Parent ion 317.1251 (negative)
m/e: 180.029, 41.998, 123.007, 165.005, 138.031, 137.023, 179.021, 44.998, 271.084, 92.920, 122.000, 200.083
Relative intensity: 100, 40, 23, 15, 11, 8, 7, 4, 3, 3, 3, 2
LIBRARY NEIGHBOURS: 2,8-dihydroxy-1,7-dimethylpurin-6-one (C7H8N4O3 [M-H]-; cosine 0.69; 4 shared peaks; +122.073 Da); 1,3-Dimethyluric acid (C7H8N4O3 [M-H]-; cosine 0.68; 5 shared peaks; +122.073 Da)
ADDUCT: [M-H]-
CANDIDATE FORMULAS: C15H26O3S2 (+0.1 ppm), C15H18N4O4 (-1.3 ppm), C10H18F4N4O3 (+2.7 ppm), C14H22O8 (+2.9 ppm), C8H23FN6O2S2 (+5.0 ppm); 23 CHNOPSFCl formulas within 5 ppm
FORMULA: C15H18N4O4
FRAGMENTS: 180.029 C6H4N4O3-; 123.007 C4HN3O2-; 41.998 CNO-
SMILES: CCOC(=O)N(C)c1c(N)n(Cc2ccccc2)c(=O)[nH]c1=O
NAME: ethyl 6-amino-1-benzyl-2,4-dioxo-1,2,3,4-tetrahydro-5-pyrimidinyl(methyl)carbamate
INSTRUMENT: Orbitrap ID-X
COLLISION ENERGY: NCE 60
